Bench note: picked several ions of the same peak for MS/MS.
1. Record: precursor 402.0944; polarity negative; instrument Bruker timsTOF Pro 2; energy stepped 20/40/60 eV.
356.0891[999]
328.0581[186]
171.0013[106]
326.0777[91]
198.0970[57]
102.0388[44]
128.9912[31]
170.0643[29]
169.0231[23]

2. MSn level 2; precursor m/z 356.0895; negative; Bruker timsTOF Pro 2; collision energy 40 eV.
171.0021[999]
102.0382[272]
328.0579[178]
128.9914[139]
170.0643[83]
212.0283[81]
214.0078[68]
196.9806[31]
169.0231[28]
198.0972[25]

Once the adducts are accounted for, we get 357.0962 from 402.0944 as [M+HCOO]-, 357.0968 from 356.0895 as [M-H]-.
Q: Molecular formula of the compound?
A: C17H21ClFNO2S
Q: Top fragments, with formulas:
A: from the [M-H]- precursor, 328.0579 C15H16ClFNO2S-; 171.0021 C8H5ClFO-; 170.0643 C8H12NOS-; 128.9914 C6H3ClF-; 102.0382 C4H8NS-
Q: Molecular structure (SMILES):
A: CCSC1(CNC(=O)C2CCOC2c2ccc(Cl)c(F)c2)CC1
